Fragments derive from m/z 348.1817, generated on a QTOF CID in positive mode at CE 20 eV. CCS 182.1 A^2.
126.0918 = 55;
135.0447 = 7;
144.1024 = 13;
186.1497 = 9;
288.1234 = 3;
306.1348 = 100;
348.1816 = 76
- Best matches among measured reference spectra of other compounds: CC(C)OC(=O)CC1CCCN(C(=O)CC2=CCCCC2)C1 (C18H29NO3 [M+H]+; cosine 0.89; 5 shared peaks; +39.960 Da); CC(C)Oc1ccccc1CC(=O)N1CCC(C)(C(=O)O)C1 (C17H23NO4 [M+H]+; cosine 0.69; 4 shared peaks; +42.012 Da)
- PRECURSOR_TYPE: [M+H]+
- Formula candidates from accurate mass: C20H21N5O (-0.5 ppm), C19H25NO5 (+3.3 ppm), C9H23F2N7O5 (+4.5 ppm), C16H27ClFN3O2 (-9.1 ppm); 36 CHNOPSFCl formulas within 10 ppm
- Identify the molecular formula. C19H25NO5
- What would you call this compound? propan-2-yl 2-{1-[2-(1,3-dioxaindan-5-yl)acetyl]piperidin-3-yl}acetate
- What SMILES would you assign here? N1(C(=O)Cc2ccc3c(c2)OCO3)CCCC(CC(=O)OC(C)C)C1
